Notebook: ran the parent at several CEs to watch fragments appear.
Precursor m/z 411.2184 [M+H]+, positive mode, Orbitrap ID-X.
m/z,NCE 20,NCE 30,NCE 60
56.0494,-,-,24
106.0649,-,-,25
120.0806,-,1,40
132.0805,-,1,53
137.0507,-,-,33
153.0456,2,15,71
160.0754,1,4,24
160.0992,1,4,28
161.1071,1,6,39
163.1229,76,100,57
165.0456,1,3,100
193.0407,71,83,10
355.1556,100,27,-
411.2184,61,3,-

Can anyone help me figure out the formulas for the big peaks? 193.0407 C9H6FN2O2+, 165.0456 C8H6FN2O+, 163.1229 C10H15N2+, 161.1071 C10H13N2+, 160.0992 C10H12N2+, 160.0754 C10H10NO+, 153.0456 C7H6FN2O+, 137.0507 C7H6FN2+. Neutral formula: C23H27FN4O2. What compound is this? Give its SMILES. CC(C)(C)n1c(=O)c2ccc(F)cc2n1CC(=O)N1CCN(c2ccccc2)CC1. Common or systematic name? 2-TERT-BUTYL-6-FLUORO-1-[2-OXO-2-(4-PHENYLPIPERAZIN-1-YL)ETHYL]-2,3-DIHYDRO-1H-INDAZOL-3-ONE.
